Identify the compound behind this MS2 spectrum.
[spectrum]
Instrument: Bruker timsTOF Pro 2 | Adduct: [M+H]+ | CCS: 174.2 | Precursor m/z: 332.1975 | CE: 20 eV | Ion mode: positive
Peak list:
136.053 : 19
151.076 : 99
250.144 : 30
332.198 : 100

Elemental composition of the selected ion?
C18H26N3O3+
What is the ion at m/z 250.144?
C14H20NO3+
Precursor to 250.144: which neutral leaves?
C4H6N2
What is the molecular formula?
C18H25N3O3
Groups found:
methoxy; tertiary amine; benzene ring; morpholine; pyrazole
Give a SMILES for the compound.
COc1cccc(CN2CCOC(C)(c3cnn(C)c3)C2)c1OC
